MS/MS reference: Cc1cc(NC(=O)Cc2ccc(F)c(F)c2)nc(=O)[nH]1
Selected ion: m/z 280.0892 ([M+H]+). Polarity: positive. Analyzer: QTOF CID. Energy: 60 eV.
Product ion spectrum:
127.036;100% <C7H5F2+>, 109.041;37%
126.067;37%, 101.021;23%
108.057;22%, 107.030;15%
83.062;9% <C4H7N2+>, 77.040;3%
77.021;2%
Collision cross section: 163.9
